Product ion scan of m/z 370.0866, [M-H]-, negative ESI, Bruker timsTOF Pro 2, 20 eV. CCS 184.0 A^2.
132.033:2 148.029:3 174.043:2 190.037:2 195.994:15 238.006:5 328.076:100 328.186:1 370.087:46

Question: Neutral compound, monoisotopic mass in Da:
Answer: 371.0940
Question: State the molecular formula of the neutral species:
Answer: C18H17N3O4S
Question: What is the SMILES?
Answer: N1C(=O)CC(=O)Nc2ccc(S(=O)(=O)N3CCCc4ccccc43)cc21
Question: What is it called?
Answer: 7-(1,2,3,4-tetrahydroquinoline-1-sulfonyl)-2,3,4,5-tetrahydro-1H-1,5-benzodiazepine-2,4-dione
